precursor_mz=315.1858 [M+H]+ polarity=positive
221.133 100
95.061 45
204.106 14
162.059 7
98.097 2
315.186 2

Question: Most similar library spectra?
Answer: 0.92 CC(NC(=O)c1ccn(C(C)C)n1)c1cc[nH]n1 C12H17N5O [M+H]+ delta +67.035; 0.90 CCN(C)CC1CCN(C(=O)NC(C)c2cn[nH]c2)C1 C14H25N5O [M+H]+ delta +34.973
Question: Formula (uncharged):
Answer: C14H26N4O2S
Question: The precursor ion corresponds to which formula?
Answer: C14H27N4O2S+
Question: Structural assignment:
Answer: Cc1n[nH]cc1CNC1CCN(S(=O)(=O)C(C)C)CC1C
Question: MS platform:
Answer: Bruker timsTOF Pro 2
Question: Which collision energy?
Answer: 20 eV
Question: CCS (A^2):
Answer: 171.8
